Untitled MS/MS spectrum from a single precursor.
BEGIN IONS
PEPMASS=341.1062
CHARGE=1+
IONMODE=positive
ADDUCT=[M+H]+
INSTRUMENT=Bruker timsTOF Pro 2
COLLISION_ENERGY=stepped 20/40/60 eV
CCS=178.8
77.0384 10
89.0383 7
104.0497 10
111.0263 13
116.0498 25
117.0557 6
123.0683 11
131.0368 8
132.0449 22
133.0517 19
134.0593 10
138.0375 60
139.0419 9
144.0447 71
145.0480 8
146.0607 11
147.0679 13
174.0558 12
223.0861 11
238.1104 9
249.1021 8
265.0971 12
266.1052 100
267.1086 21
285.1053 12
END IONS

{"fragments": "138.0375 C7H8NS+, 111.0263 C6H7S+, 104.0497 C7H6N+, 89.0383 C7H5+, 77.0384 C6H5+", "diagnostic_ions": "77.0384 = phenyl", "formula": "C17H16N4O2S", "groups": "amide; methoxy; thioether; benzene ring", "smiles": "COc1cccc(-n2cc(C(=O)Nc3ccc(SC)cc3)nn2)c1"}
